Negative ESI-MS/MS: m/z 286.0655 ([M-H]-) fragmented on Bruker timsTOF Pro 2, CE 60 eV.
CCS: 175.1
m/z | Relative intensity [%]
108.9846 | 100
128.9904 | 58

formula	C13H15ClFNO3
precursor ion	C13H14ClFNO3-
rdbe	6
groups	carboxylic acid, amide, benzene ring, aryl fluoride, aryl chloride
smiles	CCC(C)(CC(=O)O)NC(=O)c1ccc(Cl)cc1F
